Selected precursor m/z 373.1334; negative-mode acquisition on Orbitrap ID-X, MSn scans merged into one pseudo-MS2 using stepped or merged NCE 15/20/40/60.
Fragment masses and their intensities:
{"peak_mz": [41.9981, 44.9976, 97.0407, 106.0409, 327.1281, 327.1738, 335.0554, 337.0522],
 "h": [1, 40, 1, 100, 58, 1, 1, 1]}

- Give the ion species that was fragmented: [M+HCOO]-
- Determine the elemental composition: C17H20N4OS
- Structure, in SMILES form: O=C(NCCn1ccn2nccc12)C1(c2cccs2)CCCC1
